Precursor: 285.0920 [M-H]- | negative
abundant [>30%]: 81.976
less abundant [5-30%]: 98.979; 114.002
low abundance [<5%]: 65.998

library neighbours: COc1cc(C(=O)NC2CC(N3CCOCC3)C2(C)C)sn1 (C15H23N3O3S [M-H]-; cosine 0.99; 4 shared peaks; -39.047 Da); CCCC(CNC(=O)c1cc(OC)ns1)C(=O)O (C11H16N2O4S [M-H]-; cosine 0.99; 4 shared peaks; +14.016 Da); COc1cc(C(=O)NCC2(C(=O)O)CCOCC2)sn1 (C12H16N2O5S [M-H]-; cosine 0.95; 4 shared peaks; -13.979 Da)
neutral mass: 286.0987
formula: C12H18N2O4S
rdbe: 5
smiles: COc1cc(C(=O)N(CCC(=O)O)CC(C)C)sn1
instrument: Bruker timsTOF Pro 2
collision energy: 40 eV
ccs: 167.1
